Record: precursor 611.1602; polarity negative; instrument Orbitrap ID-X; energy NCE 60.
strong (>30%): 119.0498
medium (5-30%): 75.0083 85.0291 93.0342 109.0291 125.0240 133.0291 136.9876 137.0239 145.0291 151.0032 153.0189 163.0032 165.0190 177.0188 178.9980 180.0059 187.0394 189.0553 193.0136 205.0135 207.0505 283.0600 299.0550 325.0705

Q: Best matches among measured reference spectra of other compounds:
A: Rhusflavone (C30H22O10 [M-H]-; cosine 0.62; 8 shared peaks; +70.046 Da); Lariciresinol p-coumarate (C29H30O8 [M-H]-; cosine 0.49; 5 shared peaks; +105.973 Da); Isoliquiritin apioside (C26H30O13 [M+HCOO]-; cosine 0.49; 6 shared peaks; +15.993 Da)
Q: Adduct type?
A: [M-H]-
Q: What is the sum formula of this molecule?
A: C27H32O16
Q: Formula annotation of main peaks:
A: 187.0394 C11H7O3-, 163.0032 C8H3O4-, 153.0189 C7H5O4-, 119.0498 C8H7O-, 85.0291 C4H5O2-
Q: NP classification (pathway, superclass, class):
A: Shikimates and Phenylpropanoids; Flavonoids; Chalcones
Q: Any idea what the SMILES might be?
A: O=C1C(=C(O)C=Cc2ccc(O)cc2)C(O)=C(C2OC(CO)C(O)C(O)C2O)C(=O)C1(O)C1OC(CO)C(O)C(O)C1O
Q: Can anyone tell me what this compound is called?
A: Hydroxysafflor Yellow A
Q: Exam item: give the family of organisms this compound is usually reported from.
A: Asteraceae
